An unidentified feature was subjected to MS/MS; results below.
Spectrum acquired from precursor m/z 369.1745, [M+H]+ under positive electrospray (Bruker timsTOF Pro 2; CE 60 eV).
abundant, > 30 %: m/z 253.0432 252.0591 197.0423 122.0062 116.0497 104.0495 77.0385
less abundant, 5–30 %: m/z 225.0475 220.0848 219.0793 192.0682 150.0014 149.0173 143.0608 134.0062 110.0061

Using [M+H]+, the arithmetic 369.1745 - 1.0073 gives 368.1672 Da for M.
10 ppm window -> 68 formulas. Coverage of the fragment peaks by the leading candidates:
C20H24N4OS +0.4 ppm, 96%
C12H20N10O4 +0.9 ppm, 75%
C10H22F2N10OS +1.5 ppm, 76%
C17H22F2N4O3 +3.3 ppm, 70%
C13H21FN10S +4.6 ppm, 76%
Final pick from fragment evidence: C20H24N4OS, at +0.4 ppm, RDBE 11.
Top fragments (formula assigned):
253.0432 C14H9N2OS+, loss of C6H16N2
252.0591 C14H10N3S+, loss of C6H15NO
225.0475 C13H9N2S+, loss of C7H16N2O
149.0173 C7H5N2S+, loss of C13H20N2O
143.0608 C9H7N2+, loss of C11H18N2OS
134.0062 C7H4NS+, loss of C13H21N3O
77.0385 C6H5+, loss of C14H20N4OS; phenyl
Solution: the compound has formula C20H24N4OS and SMILES c1c(C(=O)NCCN(CC)CC)c(-c2cccs2)nn1-c1ccccc1.
